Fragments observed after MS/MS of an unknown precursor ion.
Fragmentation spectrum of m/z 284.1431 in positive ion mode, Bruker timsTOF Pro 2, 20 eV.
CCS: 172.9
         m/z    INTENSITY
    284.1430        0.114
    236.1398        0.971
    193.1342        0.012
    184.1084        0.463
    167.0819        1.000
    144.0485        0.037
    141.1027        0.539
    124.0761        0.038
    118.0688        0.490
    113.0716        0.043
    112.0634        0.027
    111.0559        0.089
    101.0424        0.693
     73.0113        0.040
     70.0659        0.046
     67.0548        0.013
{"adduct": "[M+H]+", "neutral_mass": "283.1354", "precursor_ion": "C13H22N3O2S+", "fragments": "236.1398 C12H18N3O2+, 167.0819 C8H11N2O2+, 101.0424 C5H9S+", "neutral_losses": "CH4S (methanethiol) to 236.1398", "formula": "C13H21N3O2S", "rdbe": "5", "groups": "urea; thioether", "smiles": "CSC1(CNC(=O)Nc2cc(C(C)(C)C)on2)CC1"}
